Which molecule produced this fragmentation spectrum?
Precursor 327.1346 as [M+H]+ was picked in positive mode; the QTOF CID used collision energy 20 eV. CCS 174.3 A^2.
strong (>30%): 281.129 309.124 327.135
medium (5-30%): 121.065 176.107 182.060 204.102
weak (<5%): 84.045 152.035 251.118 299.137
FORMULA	C18H18N2O4
SMILES	CC1CN(C(=O)c2ccc(C(=O)O)nc2)C(c2ccccc2)CO1
